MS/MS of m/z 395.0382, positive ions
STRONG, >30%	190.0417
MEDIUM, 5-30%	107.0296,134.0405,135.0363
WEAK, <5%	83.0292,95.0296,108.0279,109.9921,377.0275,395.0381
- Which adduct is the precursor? [M+H]+
- What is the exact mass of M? 394.0303
- Possible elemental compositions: C16H12ClFN4O3S (+1.7 ppm), C11H13Cl2FN8OS (+3.8 ppm), C13H7F5N4O5 (-6.9 ppm), C22H9F3O2S (+8.6 ppm); 245 CHNOPSFCl formulas within 10 ppm
- what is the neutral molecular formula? C16H12ClFN4O3S
- Key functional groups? amide, sulfone, benzene ring, aryl fluoride, aryl chloride
- Structure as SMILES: CS(=O)(=O)c1ccc(Cl)c(NC(=O)c2cnn(-c3ccc(F)cc3)n2)c1
- Instrument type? Bruker timsTOF Pro 2
- Collision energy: 20/40/60 eV combined
- Collision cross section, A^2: 201.1
